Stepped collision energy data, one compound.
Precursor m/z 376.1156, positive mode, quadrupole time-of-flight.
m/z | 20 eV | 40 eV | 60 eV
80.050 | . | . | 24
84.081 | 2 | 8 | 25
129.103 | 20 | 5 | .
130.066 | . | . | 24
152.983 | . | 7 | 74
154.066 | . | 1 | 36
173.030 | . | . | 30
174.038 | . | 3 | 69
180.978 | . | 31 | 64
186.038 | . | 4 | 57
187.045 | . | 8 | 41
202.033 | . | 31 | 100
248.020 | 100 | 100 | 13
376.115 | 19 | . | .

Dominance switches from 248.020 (C12H10NOS2+) to 202.033 (C11H8NOS+) across the collision energy range.
Precursor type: [M+H]+
Main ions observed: 248.020 C12H10NOS2+; 202.033 C11H8NOS+; 187.045 C11H9NS+; 186.038 C11H8NS+; 180.978 C8H5OS2+; 174.038 C10H8NS+; 173.030 C10H7NS+; 152.983 C7H5S2+
Assigned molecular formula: C18H21N3O2S2
Annotation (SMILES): O=C(NC1CCCCNC1=O)c1c(-n2cccc2)sc2c1CCSC2
